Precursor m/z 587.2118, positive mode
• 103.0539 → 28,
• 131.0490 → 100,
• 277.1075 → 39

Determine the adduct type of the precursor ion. [M+H]+. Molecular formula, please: C30H34O12. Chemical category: Cinnamic acid esters. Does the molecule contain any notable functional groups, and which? ester; alcohol; glycoside; benzene ring. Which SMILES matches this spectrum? CC1OC(OCC2OC(OC(=O)C=Cc3ccccc3)C(O)C(O)C2O)C(O)C(OC(=O)C=Cc2ccccc2)C1O. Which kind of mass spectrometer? Orbitrap ID-X. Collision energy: merged NCE 20/45/60.
